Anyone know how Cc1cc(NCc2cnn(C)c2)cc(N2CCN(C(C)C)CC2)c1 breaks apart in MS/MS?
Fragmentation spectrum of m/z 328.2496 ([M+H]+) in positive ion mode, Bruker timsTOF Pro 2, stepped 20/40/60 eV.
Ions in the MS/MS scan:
95.061 = 52, 134.084 = 2, 147.092 = 2, 148.100 = 4, 149.108 = 8
161.108 = 4, 192.150 = 7, 204.150 = 5, 229.146 = 4, 234.197 = 6
243.161 = 20, 246.197 = 7, 286.204 = 8, 328.250 = 100
CCS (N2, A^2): 192.2
